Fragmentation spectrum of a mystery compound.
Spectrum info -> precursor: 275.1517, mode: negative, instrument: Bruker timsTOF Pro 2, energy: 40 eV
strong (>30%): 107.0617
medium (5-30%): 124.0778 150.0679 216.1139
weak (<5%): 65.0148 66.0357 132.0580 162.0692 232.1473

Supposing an [M-H]- ion, M works out to 275.1517 + 1.0073 = 276.1590 Da.
Against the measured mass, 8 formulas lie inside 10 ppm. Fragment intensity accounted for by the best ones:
C14H20N4O2 +1.3 ppm, 100%
C11H21FN4O3 -2.9 ppm, 100%
C9H21ClN8 +4.4 ppm, 94%
C12H25N2O3P -4.7 ppm, 100%
C13H25ClN2O2 -5.4 ppm, 32%
Candidate C14H20N4O2 preferred (+1.3 ppm, RDBE 7); candidates such as C11H21FN4O3 achieve the same coverage only with more heteroatom kinds.
Peak-by-peak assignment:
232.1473 C13H18N3O-, loss of isocyanic acid (CHNO)
216.1139 C12H14N3O-, loss of C2H5NO
162.0692 C8H8N3O-, loss of C6H11NO
150.0679 C7H8N3O-, loss of C7H11NO
132.0580 C7H6N3-, loss of C7H13NO2
124.0778 C7H10NO-, loss of C7H9N3O
107.0617 C6H7N2-, loss of C8H12N2O2
Substructures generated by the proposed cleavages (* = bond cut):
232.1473 *CC1CCCCN1C(=O)c1cc(C2CC2)[nH]n1
216.1139 *C1CCCCN1C(=O)c1cc(C2CC2)[nH]n1
162.0692 *CN(*)C(=O)c1cc(C2CC2)[nH]n1
150.0679 *N(*)C(=O)c1cc(C2CC2)[nH]n1
Hence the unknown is NC(=O)CC1CCCCN1C(=O)c1cc(C2CC2)[nH]n1, corresponding to C14H20N4O2.
Mirror-image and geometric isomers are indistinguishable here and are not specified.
